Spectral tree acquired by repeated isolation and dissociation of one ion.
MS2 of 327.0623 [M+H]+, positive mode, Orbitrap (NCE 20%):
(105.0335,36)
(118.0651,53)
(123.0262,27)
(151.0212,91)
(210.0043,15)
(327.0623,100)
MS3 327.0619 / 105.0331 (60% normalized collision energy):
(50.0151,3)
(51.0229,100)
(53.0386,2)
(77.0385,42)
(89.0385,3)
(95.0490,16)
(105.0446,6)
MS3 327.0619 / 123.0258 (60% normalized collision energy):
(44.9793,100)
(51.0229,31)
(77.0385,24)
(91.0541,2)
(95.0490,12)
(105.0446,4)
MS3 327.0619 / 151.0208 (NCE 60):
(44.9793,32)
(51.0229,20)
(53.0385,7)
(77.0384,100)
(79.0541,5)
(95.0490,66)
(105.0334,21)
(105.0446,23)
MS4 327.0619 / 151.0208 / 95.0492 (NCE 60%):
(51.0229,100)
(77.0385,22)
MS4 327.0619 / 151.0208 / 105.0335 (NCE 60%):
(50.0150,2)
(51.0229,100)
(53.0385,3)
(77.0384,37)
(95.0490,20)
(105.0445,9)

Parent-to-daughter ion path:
C17H15N2OS2+, minus C10H10N2S2 gives C7H5O+
C17H15N2OS2+, minus C10H8N2OS gives C7H7S+
C17H15N2OS2+, minus C9H8N2S gives C8H7OS+, minus C2S gives C6H7O+
C17H15N2OS2+, minus C9H8N2S gives C8H7OS+, minus CH2S gives C7H5O+
Formula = C17H14N2OS2
Smiles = Cc1ccccc1-c1nsc(SCC(=O)c2ccccc2)n1
